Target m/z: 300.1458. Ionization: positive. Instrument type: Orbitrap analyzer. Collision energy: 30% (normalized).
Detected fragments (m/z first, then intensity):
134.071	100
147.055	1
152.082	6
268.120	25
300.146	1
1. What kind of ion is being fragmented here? [M+H]+
2. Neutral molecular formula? C15H17N5O2
3. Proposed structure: COCc1nc2n(n1)CC(Nc1nc3ccccc3o1)CC2
